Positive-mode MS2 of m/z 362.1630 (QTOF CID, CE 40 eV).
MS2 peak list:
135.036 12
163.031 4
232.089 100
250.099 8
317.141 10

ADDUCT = [M+H]+
NEUTRAL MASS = 361.1550
PRECURSOR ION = C17H21FN5O3+
FRAGMENTS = 317.141 C16H18FN4O2+; 232.089 C12H11FN3O+
NEUTRAL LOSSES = CH3NO (formamide (or NH3 + CO)) to 317.141
FORMULA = C17H20FN5O3
RDBE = 10
GROUPS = amide; benzene ring; morpholine; aryl fluoride
SMILES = CCCc1nc(C(=O)N2CCOC(C(N)=O)C2)nn1-c1ccccc1F
